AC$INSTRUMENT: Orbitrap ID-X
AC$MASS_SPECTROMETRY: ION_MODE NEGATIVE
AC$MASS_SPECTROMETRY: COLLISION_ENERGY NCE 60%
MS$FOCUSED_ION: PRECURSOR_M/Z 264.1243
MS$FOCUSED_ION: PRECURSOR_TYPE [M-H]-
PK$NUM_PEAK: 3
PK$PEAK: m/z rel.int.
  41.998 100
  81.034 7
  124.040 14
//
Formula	C14H19NO4
Precursor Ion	C14H18NO4-
Fragments	124.040 C6H6NO2-, 81.034 C5H5O-, 41.998 CNO-
Smiles	Cc1occc1C(=O)NC1CCCCCC1C(=O)O
